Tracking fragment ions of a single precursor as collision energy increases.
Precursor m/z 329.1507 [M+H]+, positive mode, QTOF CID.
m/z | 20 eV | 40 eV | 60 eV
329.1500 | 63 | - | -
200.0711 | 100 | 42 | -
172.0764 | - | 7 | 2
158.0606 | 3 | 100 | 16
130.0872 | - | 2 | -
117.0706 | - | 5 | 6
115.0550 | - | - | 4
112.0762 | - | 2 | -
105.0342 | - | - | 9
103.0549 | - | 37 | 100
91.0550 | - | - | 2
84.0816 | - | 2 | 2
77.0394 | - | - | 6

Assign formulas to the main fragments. 200.0711 C12H10NO2+; 158.0606 C10H8NO+. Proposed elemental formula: C18H20N2O4. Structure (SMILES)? O=C(O)C1CCCN(C(=O)CCc2ncc(-c3ccccc3)o2)C1.
